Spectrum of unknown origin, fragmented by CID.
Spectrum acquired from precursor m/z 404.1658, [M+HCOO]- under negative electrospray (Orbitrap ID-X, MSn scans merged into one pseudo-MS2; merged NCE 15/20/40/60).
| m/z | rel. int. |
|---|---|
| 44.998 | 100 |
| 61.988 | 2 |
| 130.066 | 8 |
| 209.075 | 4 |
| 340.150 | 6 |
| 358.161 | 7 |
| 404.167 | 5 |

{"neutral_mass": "359.1667", "precursor_ion": "C20H26N3O4S-", "fragments": "358.161 C19H24N3O2S-; 340.150 C19H22N3OS-; 130.066 C9H8N-", "neutral_losses": "CH2O2 (formic acid from the adduct) to 358.161", "formula": "C19H25N3O2S", "rdbe": "9", "groups": "alcohol; urea; benzene ring; thiazole", "smiles": "CC(C)(C)c1nc(CCNC(=O)NC2c3ccccc3CC2O)cs1"}
